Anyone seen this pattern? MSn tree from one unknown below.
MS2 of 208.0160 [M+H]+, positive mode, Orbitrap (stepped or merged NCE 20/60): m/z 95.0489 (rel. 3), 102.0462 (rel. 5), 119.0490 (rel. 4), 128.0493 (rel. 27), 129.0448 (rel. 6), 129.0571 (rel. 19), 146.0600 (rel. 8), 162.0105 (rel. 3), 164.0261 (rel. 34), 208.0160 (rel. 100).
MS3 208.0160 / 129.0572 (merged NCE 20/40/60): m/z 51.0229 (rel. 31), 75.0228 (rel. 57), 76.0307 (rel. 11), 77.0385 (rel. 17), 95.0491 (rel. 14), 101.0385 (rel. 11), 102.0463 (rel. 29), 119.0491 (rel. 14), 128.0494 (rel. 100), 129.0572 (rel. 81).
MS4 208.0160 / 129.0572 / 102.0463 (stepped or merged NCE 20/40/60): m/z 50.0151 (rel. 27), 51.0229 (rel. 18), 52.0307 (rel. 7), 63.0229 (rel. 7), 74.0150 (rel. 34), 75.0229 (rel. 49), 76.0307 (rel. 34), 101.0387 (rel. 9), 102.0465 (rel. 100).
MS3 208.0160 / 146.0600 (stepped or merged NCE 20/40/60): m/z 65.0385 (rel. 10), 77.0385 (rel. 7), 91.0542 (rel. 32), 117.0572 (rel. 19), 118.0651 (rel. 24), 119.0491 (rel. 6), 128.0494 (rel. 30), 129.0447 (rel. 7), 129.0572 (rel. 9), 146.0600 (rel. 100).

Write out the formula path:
C10H7ClNO2+, minus CClO2 gives C9H7N+, minus CHN gives C8H6+
{"formula": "C10H6ClNO2", "smiles": "O=C(O)c1ccc2ncccc2c1Cl"}
